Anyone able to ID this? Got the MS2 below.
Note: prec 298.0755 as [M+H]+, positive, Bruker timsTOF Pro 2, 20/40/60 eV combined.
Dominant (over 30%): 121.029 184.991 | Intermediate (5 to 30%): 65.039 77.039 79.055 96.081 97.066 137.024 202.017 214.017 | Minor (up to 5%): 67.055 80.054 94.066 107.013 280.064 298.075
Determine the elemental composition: C13H15NO5S. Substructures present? alcohol; sulfonamide; benzene ring; piperidine; pyrrolidine. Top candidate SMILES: O=S(=O)(c1ccc2c(c1)OCO2)N1CC2C(CO)C2C1.
